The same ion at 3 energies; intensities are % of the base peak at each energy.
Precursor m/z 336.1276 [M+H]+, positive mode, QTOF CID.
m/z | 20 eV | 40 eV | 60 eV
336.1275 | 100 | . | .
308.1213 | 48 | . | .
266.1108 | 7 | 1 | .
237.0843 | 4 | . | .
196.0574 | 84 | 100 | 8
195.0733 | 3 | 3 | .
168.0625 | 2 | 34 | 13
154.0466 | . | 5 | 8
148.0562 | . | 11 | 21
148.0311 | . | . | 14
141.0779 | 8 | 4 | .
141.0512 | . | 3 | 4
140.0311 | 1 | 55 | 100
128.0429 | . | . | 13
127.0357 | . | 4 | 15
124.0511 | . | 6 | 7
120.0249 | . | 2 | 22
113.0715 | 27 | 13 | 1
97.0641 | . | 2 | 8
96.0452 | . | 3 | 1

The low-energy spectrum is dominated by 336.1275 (C15H16F2N5O2+), the high-energy spectrum by 140.0311 (C7H4F2N+).
Question: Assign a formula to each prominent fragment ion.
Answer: 196.0574 C10H8F2NO+; 168.0625 C9H8F2N+; 148.0562 C9H7FN+; 140.0311 C7H4F2N+; 127.0357 C7H5F2+; 120.0249 C7H3FN+; 113.0715 C5H9N2O+
Question: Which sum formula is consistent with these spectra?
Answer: C15H15F2N5O2
Question: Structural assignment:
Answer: Cn1nncc1CC(=O)NC1CC(=O)N(c2c(F)cccc2F)C1
